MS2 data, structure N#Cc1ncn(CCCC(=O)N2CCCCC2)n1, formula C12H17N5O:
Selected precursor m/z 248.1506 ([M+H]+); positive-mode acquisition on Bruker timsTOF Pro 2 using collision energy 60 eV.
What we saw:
masses = [69.070, 112.076, 154.123, 86.097, 84.079, 67.054, 98.060, 86.060, 70.066, 70.030, 107.035, 114.079, 135.069, 83.050, 111.068, 84.058, 82.067]
heights = [100, 66, 45, 37, 10, 7, 7, 5, 5, 5, 5, 2, 2, 2, 2, 2, 2]
